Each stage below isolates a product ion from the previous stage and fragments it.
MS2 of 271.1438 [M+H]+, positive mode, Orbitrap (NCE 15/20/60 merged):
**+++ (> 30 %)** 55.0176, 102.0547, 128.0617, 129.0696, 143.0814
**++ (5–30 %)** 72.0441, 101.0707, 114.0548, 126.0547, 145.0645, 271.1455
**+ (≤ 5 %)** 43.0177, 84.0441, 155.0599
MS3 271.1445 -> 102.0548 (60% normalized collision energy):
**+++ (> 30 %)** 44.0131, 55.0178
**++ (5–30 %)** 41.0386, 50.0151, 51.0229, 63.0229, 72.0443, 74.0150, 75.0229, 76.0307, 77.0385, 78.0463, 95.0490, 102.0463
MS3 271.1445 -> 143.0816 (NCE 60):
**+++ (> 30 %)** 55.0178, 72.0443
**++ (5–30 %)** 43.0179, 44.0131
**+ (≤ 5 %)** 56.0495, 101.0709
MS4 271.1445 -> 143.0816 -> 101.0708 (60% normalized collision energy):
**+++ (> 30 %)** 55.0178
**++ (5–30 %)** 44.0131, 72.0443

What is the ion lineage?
C16H19N2O2+ -(C10H8)-> C6H11N2O2+ -(C2H2O)-> C4H9N2O+
Q: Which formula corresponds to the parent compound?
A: C16H18N2O2
Q: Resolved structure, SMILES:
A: CC(=O)N1CC(C(=O)N2C3CCC2c2ccccc23)C1
